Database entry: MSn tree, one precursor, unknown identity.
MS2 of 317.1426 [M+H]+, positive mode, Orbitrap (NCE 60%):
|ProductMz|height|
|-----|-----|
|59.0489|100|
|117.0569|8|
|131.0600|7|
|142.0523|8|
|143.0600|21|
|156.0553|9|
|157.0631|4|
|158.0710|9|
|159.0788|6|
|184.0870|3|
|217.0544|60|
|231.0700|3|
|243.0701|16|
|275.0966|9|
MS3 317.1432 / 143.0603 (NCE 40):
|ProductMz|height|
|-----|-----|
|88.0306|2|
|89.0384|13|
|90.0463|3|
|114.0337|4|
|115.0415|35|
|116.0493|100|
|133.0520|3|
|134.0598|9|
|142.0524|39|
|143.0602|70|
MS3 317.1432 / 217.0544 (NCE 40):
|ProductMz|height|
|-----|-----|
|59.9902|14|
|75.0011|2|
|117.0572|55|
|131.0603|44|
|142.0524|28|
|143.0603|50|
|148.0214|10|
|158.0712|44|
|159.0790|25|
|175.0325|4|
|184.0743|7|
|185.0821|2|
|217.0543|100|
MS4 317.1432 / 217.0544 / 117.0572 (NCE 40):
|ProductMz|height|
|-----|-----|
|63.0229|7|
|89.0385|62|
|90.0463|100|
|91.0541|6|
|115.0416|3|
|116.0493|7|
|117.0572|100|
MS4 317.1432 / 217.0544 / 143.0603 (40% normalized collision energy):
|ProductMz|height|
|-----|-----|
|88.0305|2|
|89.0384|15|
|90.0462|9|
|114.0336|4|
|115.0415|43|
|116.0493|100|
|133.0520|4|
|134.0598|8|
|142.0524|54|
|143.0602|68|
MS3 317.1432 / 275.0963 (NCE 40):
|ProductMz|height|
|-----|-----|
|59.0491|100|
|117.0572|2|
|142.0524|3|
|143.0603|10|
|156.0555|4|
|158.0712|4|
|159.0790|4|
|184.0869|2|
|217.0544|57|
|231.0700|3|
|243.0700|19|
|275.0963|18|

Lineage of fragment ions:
C16H21N4OS+, minus C6H12O gives C10H9N4S+, minus C2H2N3S gives C8H7N+
C16H21N4OS+, minus C3H6 gives C13H15N4OS+
Question: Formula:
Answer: C16H20N4OS
Question: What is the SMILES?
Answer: COCCn1c(SC(C)C)nnc1-c1c[nH]c2ccccc12
